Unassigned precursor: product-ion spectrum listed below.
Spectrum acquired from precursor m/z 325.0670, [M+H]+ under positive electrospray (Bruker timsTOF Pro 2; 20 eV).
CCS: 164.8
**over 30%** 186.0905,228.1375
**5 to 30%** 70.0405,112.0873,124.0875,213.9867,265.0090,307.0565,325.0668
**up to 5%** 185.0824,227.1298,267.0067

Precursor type [M+H]+; M(neutral) = 325.0670 - 1.0073 = 324.0597 Da.
The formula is C13H17BrN4O (+3.5 ppm, RDBE 7).
Fragment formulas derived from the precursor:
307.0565 C13H16BrN4+, loss of water (H2O)
265.0090 C10H10BrN4+, loss of C3H8O
228.1375 C13H16N4+, loss of BrH2O
227.1298 C13H15N4+, loss of BrH3O
213.9867 C8H9BrNO+, loss of C5H9N3
185.0824 C10H9N4+, loss of C3H9BrO
124.0875 C6H10N3+, loss of C7H8BrNO
112.0873 C5H10N3+, loss of C8H8BrNO
70.0405 C2H4N3+, loss of C11H14BrNO
Annotation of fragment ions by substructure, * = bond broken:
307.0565 *Cc1ccc(Br)c(NCc2ncnn2C(C)C)c1
265.0090 *Cc1ccc(Br)c(NCc2ncnn2*)c1
228.1375 *Cc1ccc(*)c(NCc2ncnn2C(C)C)c1
227.1298 *Cc1ccc(*)c(NCc2ncnn2C(C)C)c1
The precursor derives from [4-bromo-3-({[1-(propan-2-yl)-1H-1,2,4-triazol-5-yl]methyl}amino)phenyl]methanol (C13H17BrN4O), SMILES CC(C)n1ncnc1CNc1cc(CO)ccc1Br.
